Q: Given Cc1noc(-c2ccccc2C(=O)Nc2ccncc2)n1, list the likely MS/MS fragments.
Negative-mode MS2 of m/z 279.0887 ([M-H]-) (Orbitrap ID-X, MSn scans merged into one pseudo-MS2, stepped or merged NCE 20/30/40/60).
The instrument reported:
BEGIN PEAKS
m/z: 41.998; intensity: 31
m/z: 50.004; intensity: 4
m/z: 65.014; intensity: 3
m/z: 65.998; intensity: 3
m/z: 90.035; intensity: 3
m/z: 117.046; intensity: 7
m/z: 118.030; intensity: 18
m/z: 119.025; intensity: 27
m/z: 121.030; intensity: 18
m/z: 131.038; intensity: 3
m/z: 136.040; intensity: 10
m/z: 146.025; intensity: 35
m/z: 159.056; intensity: 34
m/z: 177.067; intensity: 8
m/z: 238.062; intensity: 34
m/z: 279.089; intensity: 100
END PEAKS
